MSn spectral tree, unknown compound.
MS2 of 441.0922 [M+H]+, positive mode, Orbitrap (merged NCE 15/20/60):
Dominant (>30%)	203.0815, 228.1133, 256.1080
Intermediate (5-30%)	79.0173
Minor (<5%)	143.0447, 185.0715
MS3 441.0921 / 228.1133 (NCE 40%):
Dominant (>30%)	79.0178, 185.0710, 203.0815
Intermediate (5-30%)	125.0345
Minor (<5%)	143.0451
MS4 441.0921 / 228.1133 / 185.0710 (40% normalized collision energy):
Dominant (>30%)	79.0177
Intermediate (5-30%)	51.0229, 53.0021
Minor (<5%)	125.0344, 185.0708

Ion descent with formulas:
C21H22BrN4O2+, minus C8H8BrNO gives C13H14N3O+, minus C2H5N gives C11H9N2O+
{"formula": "C21H21BrN4O2", "smiles": "Cc1cc(Br)ccc1NC(=O)CN(C)C(=O)c1cc(Cc2ccccc2)[nH]n1"}
